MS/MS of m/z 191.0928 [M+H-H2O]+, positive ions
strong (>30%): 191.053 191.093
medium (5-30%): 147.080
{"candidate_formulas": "C9H12N4O2 (+0.3 ppm), C9H20OS2 (+2.6 ppm)", "formula": "C9H12N4O2", "groups": "carboxylic acid", "smiles": "C(=O)(O)C1=C(C)N(C)c2ncnn2C1C", "instrument": "Orbitrap ID-X", "collision_energy": "20% (normalized)"}
